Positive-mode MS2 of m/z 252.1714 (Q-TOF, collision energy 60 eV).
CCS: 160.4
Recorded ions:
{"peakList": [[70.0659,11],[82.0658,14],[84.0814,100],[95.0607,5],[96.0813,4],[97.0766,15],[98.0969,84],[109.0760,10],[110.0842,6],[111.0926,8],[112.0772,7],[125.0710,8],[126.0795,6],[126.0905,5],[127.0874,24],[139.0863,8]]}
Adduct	[M+H]+
Formula	C13H21N3O2
Smiles	Cc1nn(C)c(C)c1OCC(=O)N1CCCCC1
